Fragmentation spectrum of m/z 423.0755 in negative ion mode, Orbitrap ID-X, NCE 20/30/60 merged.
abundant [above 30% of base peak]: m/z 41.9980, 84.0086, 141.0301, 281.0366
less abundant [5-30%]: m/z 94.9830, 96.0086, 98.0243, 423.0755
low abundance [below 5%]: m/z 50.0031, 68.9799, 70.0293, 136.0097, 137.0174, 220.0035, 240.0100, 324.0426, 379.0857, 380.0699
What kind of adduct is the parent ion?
[M-H]-
What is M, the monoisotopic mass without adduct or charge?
424.0817
Ion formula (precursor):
C18H14F3N4O3S-
Top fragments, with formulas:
379.0857 C17H14F3N4OS-; 324.0426 C14H9F3N3OS-; 281.0366 C13H8F3N2S-; 98.0243 C4H4NO2-; 96.0086 C4H2NO2-; 84.0086 C3H2NO2-; 70.0293 C3H4NO-; 41.9980 CNO-
What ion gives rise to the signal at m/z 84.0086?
C3H2NO2-
So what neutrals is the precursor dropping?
CO2 (carbon dioxide) to 379.0857
Which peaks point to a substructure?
41.9980 = cyanate
Based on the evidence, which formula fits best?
C18H15F3N4O3S
Q: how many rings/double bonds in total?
12
Predicted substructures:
amide; carbamate; benzene ring; thiophene; pyrazole; trifluoromethyl
Write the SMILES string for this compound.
Cc1nn(-c2cccc(C(F)(F)F)c2)c2sc(C(=O)NCC3CNC(=O)O3)cc12
